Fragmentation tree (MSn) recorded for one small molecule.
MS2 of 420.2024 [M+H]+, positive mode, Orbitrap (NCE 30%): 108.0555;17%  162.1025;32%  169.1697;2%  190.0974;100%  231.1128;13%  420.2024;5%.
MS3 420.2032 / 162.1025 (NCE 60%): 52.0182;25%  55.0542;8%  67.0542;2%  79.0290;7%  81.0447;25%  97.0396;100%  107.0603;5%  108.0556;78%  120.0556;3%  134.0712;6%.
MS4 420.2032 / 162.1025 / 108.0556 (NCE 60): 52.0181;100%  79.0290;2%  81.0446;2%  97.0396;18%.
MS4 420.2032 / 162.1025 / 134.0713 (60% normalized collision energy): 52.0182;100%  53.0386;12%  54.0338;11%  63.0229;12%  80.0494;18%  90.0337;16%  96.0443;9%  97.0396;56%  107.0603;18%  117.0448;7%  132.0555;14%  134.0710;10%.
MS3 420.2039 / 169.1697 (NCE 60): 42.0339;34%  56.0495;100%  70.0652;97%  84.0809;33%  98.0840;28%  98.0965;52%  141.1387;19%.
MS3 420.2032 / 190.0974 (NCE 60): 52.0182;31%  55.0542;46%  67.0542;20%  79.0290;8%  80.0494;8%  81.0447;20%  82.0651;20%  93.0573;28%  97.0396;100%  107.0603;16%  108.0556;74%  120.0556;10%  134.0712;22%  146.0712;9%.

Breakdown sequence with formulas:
C23H26N5O3+, minus C14H14N2O3 gives C9H12N3+, minus C4H6 gives C5H6N3+
C23H26N5O3+, minus C14H14N2O3 gives C9H12N3+, minus C2H4 gives C7H8N3+
C23H26N5O3+, minus C13H14N2O2 gives C10H12N3O+
1. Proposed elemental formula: C23H25N5O3
2. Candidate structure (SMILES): COc1cc(OC)cc(-c2cccc(NC(=O)C3CCN(c4cnccn4)CC3)n2)c1
